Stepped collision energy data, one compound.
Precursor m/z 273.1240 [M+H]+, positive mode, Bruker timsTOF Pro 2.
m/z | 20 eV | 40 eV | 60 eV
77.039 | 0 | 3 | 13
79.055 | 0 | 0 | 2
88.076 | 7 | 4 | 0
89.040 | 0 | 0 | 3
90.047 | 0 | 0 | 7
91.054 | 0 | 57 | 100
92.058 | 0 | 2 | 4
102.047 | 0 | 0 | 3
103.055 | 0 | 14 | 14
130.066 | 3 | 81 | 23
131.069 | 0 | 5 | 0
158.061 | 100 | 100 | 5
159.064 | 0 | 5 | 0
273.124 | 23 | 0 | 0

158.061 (C10H8NO+) dominates at low energy and 91.054 (C7H7+) at high energy.
Interpreted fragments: 158.061 C10H8NO+; 130.066 C9H8N+; 91.054 C7H7+; 77.039 C6H5+. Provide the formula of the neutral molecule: C15H16N2O3. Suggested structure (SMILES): Cc1ccc(-c2cc(C(=O)N3CCC(O)C3)on2)cc1.
